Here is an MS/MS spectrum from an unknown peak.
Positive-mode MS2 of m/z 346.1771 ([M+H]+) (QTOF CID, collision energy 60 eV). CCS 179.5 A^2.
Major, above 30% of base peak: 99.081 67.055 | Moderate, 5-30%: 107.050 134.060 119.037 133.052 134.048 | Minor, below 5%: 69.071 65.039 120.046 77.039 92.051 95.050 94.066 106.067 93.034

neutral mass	345.1689
precursor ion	C18H24N3O4+
fragments	134.060 C8H8NO+; 134.048 C7H6N2O+; 107.050 C7H7O+; 99.081 C6H11O+; 67.055 C5H7+
diagnostic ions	77.039 = phenyl
formula	C18H23N3O4
rdbe	9
groups	amide; methoxy; benzene ring
name	1-(methoxymethyl)-N-{1-[3-(2-methoxyphenyl)-1,2,4-oxadiazol-5-yl]ethyl}cyclobutane-1-carboxamide
smiles	COCC1(C(=O)NC(C)c2nc(-c3ccccc3OC)no2)CCC1
